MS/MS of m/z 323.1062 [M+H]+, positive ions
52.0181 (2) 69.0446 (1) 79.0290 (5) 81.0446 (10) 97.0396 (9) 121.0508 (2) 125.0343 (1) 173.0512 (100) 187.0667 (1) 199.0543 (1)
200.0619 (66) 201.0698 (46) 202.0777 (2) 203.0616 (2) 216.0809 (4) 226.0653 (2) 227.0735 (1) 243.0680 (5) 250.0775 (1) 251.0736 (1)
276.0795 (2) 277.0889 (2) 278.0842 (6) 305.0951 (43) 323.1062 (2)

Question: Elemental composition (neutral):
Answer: C16H11FN6O
Question: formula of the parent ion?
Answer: C16H12FN6O+
Question: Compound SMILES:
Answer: O=C(NNc1nc2cc(F)ccc2n2cccc12)c1cnccn1
Question: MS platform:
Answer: Orbitrap ID-X
Question: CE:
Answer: NCE 45%
